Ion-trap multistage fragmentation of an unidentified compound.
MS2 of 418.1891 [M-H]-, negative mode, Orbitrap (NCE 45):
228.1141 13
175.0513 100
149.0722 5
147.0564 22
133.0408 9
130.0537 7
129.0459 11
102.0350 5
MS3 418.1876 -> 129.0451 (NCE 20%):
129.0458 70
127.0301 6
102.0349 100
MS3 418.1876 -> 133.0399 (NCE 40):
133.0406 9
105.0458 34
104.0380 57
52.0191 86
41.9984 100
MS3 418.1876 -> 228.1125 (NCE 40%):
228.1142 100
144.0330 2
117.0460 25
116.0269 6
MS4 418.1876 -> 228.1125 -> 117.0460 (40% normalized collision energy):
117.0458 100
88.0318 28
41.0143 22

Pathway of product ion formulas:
C23H24N5O3- -(C15H19N3O3)-> C8H5N2-
C23H24N5O3- -(C16H19N3O2)-> C7H5N2O-
C23H24N5O3- -(C10H10N2O2)-> C13H14N3O- -(C6H9NO)-> C7H5N2-
1. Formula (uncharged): C23H25N5O3
2. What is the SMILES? CC(=O)Nc1ccc(NC(=O)Cn2nc(C(=O)N3CCCCC3)c3ccccc32)cc1
3. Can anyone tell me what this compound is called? N-(4-ACETAMIDOPHENYL)-2-[3-(PIPERIDINE-1-CARBONYL)-1H-INDAZOL-1-YL]ACETAMIDE
